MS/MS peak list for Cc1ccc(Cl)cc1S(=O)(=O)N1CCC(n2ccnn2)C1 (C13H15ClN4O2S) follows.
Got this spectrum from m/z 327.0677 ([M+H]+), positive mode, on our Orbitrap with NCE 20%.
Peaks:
68.049 218 C4H6N+
110.084 327
141.010 197
143.026 217
153.021 562
188.977 711 C7H6ClO2S+
258.035 344 C11H13ClNO2S+
327.067 999 C13H16ClN4O2S+
